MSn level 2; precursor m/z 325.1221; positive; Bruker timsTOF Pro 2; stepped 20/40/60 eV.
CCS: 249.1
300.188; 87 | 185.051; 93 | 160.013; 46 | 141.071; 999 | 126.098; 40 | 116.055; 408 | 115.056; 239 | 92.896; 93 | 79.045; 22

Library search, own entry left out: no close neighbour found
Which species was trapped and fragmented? [M+NH4]+
MONOISOTOPIC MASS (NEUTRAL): 307.0878
Which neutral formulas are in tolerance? C15H17NO4S (+1.5 ppm), C7H17Cl2F2N7 (-2.5 ppm), C8H12ClF2N9 (+3.4 ppm), C13H20ClFNO2P (-7.0 ppm), C9H17ClF3N3O3 (-9.1 ppm); 47 CHNOPSFCl formulas within 10 ppm
Composition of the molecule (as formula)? C15H17NO4S
For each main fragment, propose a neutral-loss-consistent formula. 141.071 C11H9+
Report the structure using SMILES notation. Cc1ccc2ccccc2c1S(=O)(=O)N(C)C(C)C(=O)O
Compound: 2-(N-methyl-2-methylnaphthalene-1-sulfonamido)propanoic acid
